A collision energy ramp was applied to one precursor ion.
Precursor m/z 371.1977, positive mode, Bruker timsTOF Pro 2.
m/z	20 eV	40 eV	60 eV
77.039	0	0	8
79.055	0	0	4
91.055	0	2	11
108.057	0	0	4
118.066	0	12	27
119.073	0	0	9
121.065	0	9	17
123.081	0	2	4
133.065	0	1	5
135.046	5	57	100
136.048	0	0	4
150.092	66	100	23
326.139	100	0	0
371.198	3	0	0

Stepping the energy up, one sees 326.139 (C19H20NO4+) lose its lead to 135.046 (C8H7O2+).
1. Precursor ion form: [M+H]+
2. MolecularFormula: C21H26N2O4
3. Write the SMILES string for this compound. COc1ccc(C(CNC(=O)CCc2ccc3c(c2)OCO3)N(C)C)cc1
4. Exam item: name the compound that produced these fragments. 3-(1,3-dioxaindan-5-yl)-N-[2-(dimethylamino)-2-(4-methoxyphenyl)ethyl]propanamide
